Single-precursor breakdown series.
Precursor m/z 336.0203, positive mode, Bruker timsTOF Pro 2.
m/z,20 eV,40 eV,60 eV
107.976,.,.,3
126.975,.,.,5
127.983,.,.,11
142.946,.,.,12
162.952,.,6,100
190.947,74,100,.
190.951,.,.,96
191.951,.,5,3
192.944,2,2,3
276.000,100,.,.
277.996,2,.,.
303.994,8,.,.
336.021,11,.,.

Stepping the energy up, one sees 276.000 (C11H9Cl2FNO2+) lose its lead to 162.952 (C6H2Cl2F+).
Ionization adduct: [M+H]+. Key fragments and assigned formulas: 276.000 C11H9Cl2FNO2+, 190.947 C7H2Cl2FO+, 162.952 C6H2Cl2F+, 127.983 C6H2ClF+. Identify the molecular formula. C13H12Cl2FNO4. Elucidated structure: COC(=O)C1CC(O)CN1C(=O)c1cc(F)c(Cl)cc1Cl. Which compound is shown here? methyl (2S,4R)-1-(2,4-dichloro-5-fluorobenzoyl)-4-hydroxypyrrolidine-2-carboxylate.
